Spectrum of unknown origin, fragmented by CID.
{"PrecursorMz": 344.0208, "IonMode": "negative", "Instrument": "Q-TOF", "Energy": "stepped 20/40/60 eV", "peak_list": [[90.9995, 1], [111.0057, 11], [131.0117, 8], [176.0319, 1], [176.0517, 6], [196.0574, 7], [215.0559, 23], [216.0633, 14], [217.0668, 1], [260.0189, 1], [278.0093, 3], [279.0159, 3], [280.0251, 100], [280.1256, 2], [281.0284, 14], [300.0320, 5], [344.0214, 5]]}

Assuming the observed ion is [M-H]-, M is 344.0208 + 1.0073 = 345.0281 Da.
Taking C14H10F3NO4S from the 112 candidates at 10 ppm (-0.5 ppm error, RDBE 9).
Working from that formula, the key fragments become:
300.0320 C13H9F3NO2S-, loss of carbon dioxide (CO2)
280.0251 C13H8F2NO2S-, loss of CHFO2
278.0093 C13H6F2NO2S-, loss of CH3FO2
131.0117 C6H2F3-, loss of C8H7NO4S
111.0057 C6HF2-, loss of C8H8FNO4S
Substructure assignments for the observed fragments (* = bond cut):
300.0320 *Cc1cccc(NS(=O)(=O)c2c(F)cc(F)cc2F)c1
131.0117 *c1c(F)cc(F)cc1F
Result: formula C14H10F3NO4S, SMILES O=C(O)Cc1cccc(NS(=O)(=O)c2c(F)cc(F)cc2F)c1
